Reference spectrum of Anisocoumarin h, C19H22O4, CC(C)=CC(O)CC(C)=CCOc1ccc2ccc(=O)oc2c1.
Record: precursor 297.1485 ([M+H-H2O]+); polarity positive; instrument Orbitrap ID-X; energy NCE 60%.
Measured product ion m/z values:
(55.054, 0.04)  (65.038, 0.03)  (77.038, 0.03)  (79.054, 0.08)  (91.054, 0.62)  (93.070, 0.12)  (95.049, 0.09)  (105.070, 0.04)  (107.049, 1.00)  (107.085, 0.06)  (119.049, 0.34)  (131.049, 0.12)  (135.044, 0.04)  (163.039, 0.59)
